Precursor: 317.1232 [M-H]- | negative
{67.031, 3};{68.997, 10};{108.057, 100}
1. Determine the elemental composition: C13H17F3N4O2
2. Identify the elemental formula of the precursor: C13H16F3N4O2-
3. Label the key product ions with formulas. 108.057 C5H6N3-; 68.997 CF3-
4. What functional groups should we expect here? alcohol, urea, pyrimidine, trifluoromethyl
5. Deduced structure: Cc1nccc(NC(=O)N2CCCC(O)(C(F)(F)F)CC2)n1
6. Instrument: Bruker timsTOF Pro 2
7. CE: 60 eV
8. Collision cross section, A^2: 166.8
